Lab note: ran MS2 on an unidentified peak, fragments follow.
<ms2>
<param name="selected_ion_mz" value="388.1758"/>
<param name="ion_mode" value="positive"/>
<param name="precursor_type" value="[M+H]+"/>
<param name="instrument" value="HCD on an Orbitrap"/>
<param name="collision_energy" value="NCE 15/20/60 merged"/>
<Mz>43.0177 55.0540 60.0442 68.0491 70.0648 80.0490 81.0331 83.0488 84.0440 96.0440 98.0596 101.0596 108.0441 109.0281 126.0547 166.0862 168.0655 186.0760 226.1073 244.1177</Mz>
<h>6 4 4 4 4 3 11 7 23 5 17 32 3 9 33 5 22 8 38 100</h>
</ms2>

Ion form [M+H]+; neutral M computed as 388.1758 - 1.0073 = 387.1685.
40 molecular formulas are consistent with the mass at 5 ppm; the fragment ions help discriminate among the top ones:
C21H25NO6 +0.9 ppm, 100%
C14H25N7O4S -0.9 ppm, 100%
C18H26FNO7 -2.1 ppm, 100%
C15H26N5O5P +3.5 ppm, 100%
Parsimony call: C21H25NO6 (+0.9 ppm, RDBE 10) beats C14H25N7O4S, which covers the fragments equally but needs more heteroatom kinds.
Subformula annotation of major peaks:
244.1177 C11H18NO5+, loss of C10H8O
226.1073 C11H16NO4+, loss of C10H10O2
168.0655 C8H10NO3+, loss of C13H16O3
126.0547 C6H8NO2+, loss of C15H18O4
101.0596 C5H9O2+, loss of C16H17NO4
98.0596 C5H8NO+, loss of C16H18O5
84.0440 C4H6NO+, loss of C17H20O5
Fragments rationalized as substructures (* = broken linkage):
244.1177 *C1OC2COC(C)(C)OC2C(O)C1NC(C)=O
226.1073 *C1OC2COC(C)(C)OC2C(*)C1NC(C)=O
All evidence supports C21H25NO6 with the connectivity CC(=O)NC1C(Oc2cccc3ccccc23)OC2COC(C)(C)OC2C1O.
